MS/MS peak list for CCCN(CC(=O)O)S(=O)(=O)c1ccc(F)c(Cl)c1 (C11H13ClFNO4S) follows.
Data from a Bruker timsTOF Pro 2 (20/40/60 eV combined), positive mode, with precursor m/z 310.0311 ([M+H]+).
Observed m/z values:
"mass/charge","height"
"108.0577","558"
"117.0451","150"
"131.0483","432"
"134.0712","656"
"149.0240","253"
"162.1022","999"
"264.0254","288"
